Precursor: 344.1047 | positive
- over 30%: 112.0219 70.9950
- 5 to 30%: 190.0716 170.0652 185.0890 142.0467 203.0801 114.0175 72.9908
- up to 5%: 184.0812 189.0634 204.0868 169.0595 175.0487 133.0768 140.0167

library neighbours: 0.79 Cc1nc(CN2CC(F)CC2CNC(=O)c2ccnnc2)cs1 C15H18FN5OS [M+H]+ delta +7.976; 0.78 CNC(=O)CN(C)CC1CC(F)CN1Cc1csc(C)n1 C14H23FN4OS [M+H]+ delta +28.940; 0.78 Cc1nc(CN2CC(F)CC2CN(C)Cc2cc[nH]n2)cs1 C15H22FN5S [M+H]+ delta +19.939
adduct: [M+H]+
neutral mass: 343.0966
candidate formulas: C18H10FN7 (-2.2 ppm), C15H16F3N3OS (+2.3 ppm), C9H21N5O5S2 (-2.9 ppm), C8H17F4N3O7 (-8.3 ppm); 79 CHNOPSFCl formulas within 10 ppm
formula: C15H16F3N3OS
fragments: 203.0801 C9H10F3N2+; 189.0634 C8H8F3N2+; 185.0890 C9H11F2N2+; 142.0467 C7H6F2N+; 112.0219 C5H6NS+
name: N-[4-(dimethylamino)-2-(trifluoromethyl)phenyl]-2-(2-methyl-1,3-thiazol-4-yl)acetamide
smiles: Cc1nc(CC(=O)Nc2ccc(N(C)C)cc2C(F)(F)F)cs1
instrument: Bruker timsTOF Pro 2
collision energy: 60 eV
ccs: 177.4
